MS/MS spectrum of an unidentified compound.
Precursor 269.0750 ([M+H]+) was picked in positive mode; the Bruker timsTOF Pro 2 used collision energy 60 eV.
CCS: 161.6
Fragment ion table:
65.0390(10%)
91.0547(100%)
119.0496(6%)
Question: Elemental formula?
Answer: C15H12N2OS
Question: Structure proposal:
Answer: Cc1cccc(C(=O)Nc2nc3ccccc3s2)c1
